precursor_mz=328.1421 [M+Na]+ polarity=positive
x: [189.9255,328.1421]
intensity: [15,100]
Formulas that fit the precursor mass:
C19H19N3O (+0.2 ppm), C13H24ClF4N (-1.5 ppm), C16H20FN3O2 (-3.5 ppm), C7H22F2N7O2P (-3.9 ppm), C8H22ClF2N7O (-4.5 ppm); 10 CHNOPSFCl formulas within 5 ppm
Assigned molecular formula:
C19H19N3O
Instrument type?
Orbitrap ID-X
Which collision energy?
30% (normalized)
